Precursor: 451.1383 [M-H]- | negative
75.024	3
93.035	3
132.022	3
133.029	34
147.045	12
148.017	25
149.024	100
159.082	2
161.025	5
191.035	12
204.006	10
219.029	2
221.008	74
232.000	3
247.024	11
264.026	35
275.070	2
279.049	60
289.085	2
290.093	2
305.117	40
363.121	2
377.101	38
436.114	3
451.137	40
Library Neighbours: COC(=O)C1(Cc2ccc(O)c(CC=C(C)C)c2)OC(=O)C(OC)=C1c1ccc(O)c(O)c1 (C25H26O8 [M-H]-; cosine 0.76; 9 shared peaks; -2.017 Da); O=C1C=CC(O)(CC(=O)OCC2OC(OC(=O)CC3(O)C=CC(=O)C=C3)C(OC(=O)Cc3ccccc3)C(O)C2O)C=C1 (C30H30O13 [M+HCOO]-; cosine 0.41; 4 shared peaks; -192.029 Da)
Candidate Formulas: C14H25F4N4O6P (+1.8 ppm), C12H30FN6O5PS2 (+3.3 ppm), C25H24O8 (-3.4 ppm), C20H30ClFO6S (+4.4 ppm); 142 CHNOPSFCl formulas within 5 ppm
Formula: C25H24O8
Fragments: 305.117 C20H17O3-, 279.049 C13H11O7-, 149.024 C8H5O3-
Class: Organoheterocyclic compounds > Benzopyrans > 1-benzopyrans
Groups: ester; lactone; phenol; methoxy; benzene ring
Smiles: COC(=O)C1(Cc2ccc3c(c2)C=CC(C)(C)O3)OC(=O)C(OC)=C1c1ccc(O)c(O)c1
Instrument: Orbitrap ID-X, MSn scans merged into one pseudo-MS2
Collision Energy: stepped or merged NCE 20/30/40/60
